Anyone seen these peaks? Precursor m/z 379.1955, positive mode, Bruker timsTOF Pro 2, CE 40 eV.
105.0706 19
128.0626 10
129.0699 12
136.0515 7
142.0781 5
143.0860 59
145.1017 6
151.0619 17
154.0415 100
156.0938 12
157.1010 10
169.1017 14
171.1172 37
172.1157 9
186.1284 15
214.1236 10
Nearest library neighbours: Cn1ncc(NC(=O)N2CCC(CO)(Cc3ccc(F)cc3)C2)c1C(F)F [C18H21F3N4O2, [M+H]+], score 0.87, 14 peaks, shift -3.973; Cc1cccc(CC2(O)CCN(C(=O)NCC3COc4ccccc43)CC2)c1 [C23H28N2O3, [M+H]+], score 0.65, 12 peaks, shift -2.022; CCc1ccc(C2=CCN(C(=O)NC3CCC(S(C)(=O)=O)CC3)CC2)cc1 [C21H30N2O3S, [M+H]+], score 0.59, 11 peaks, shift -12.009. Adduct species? [M+H]+. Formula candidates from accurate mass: C18H29ClF2N2O2 (-0.9 ppm), C11H26ClF3N8O (+3.2 ppm), C19H24F2N4O2 (+3.9 ppm); 69 CHNOPSFCl formulas within 10 ppm. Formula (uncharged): C19H24F2N4O2. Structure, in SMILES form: Cc1cccc(CC2(O)CCN(C(=O)Nc3cnn(C)c3C(F)F)CC2)c1. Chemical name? N-[5-(difluoromethyl)-1-methyl-1H-pyrazol-4-yl]-4-hydroxy-4-[(3-methylphenyl)methyl]piperidine-1-carboxamide.
